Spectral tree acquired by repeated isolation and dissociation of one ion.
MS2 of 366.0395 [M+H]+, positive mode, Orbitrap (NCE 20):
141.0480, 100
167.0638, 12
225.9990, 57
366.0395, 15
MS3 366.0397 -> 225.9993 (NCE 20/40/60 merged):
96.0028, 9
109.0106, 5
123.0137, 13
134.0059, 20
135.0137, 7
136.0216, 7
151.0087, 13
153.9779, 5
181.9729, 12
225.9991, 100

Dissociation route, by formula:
C15H16N3O2S3+ -(C6H8N2S)-> C9H8NO2S2+
formula	C15H15N3O2S3
smiles	Cc1cc(C)nc(SCCS(=O)(=O)c2nc3ccccc3s2)n1
